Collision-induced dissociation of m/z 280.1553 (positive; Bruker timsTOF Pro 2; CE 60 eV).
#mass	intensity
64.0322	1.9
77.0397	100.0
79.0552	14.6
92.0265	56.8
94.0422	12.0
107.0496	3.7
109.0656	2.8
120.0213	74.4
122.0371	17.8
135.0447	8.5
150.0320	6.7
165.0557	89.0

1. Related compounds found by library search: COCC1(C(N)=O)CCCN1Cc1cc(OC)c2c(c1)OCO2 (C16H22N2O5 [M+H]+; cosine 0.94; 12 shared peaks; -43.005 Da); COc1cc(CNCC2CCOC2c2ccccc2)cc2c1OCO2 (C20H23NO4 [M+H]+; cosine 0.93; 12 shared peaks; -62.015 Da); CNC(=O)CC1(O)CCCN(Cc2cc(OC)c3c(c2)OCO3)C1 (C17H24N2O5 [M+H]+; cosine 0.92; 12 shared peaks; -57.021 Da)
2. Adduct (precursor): [M+H]+
3. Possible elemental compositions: C15H21NO4 (+3.5 ppm), C13H26FNS2 (-3.7 ppm), C8H18FN7O3 (+9.0 ppm), C10H19F2N5O2 (-9.5 ppm); 15 CHNOPSFCl formulas within 10 ppm
4. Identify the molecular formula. C15H21NO4
5. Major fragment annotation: 165.0557 C9H9O3+, 122.0371 C7H6O2+, 120.0213 C7H4O2+, 92.0265 C6H4O+, 77.0397 C6H5+
6. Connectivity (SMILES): O1COc2c(OC)cc(CN3CC(C)OC(C)C3)cc21
